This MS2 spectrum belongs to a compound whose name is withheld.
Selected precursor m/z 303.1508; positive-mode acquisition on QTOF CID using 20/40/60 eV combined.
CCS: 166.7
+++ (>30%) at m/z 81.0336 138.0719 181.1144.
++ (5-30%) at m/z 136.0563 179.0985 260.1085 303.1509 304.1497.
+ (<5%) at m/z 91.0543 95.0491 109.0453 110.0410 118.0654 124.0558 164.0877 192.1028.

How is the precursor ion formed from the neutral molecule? [M+H]+
Which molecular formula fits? C17H19FN2O2
Any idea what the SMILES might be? O=C(CCc1ccco1)N1CCN(c2ccc(F)cc2)CC1
